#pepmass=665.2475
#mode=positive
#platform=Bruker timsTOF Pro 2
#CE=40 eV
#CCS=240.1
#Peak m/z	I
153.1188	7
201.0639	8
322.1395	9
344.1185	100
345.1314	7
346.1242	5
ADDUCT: [2M+Na]+
FORMULA: C16H17F2N3O2
FRAGMENTS: 201.0639 C9H10N2NaO2+
GROUPS: amide; benzene ring; imidazole; aryl fluoride
NAME: (2R,3R)-N-[(3,4-difluorophenyl)methyl]-2-(1-methyl-1H-imidazol-2-yl)oxolane-3-carboxamide
SMILES: Cn1ccnc1C1OCCC1C(=O)NCc1ccc(F)c(F)c1
